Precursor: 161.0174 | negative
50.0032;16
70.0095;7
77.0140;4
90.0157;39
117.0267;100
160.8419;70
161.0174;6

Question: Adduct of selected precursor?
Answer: [M-H]-
Question: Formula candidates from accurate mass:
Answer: C6H8FO2P (+0.5 ppm), C7H8ClFO (-0.6 ppm), C8H6N2S (-3.0 ppm), C5H4F2N2O2 (+3.7 ppm)
Question: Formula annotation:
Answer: C5H4F2N2O2
Question: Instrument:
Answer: Orbitrap ID-X
Question: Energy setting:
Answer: NCE 20%
